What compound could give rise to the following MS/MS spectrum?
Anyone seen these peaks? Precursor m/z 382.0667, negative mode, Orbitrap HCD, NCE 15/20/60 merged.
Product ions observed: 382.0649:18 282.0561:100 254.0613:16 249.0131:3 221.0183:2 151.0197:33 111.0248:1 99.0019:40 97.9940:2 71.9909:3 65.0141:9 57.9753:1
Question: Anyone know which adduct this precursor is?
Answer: [M-H]-
Question: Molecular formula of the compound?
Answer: C19H14FN3O3S
Question: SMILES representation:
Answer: O=C(Nc1nccs1)C(c1cc(F)ccc1O)N1Cc2ccccc2C1=O
